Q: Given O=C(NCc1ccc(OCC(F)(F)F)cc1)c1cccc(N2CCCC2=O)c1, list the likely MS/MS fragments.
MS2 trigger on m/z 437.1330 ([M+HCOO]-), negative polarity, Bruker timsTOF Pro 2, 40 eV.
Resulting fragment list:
strong [>30%]: 120.046 [C7H6NO-] / 391.128 [C20H18F3N2O3-] | medium [5-30%]: 118.030 [C7H4NO-] / 147.033 / 160.077 [C10H10NO-] / 182.042 [C9H6F2NO-] / 230.042 / 307.109 [C18H15N2O3-]
